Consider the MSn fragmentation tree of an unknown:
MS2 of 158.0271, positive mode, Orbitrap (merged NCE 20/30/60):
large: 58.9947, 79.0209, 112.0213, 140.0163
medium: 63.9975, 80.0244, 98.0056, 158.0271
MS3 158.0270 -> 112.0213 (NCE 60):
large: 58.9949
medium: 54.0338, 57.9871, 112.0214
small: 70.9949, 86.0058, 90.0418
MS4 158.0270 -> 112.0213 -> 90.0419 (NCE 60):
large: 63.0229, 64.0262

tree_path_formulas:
C6H8NO2S+ -(CH2O2)-> C5H6NS+
Question: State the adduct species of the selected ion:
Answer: [M+H]+
Question: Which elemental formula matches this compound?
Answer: C6H7NO2S
Question: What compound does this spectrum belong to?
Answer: 3-(2-Thiazolyl)propionic acid
Question: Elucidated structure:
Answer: O=C(O)CCc1nccs1
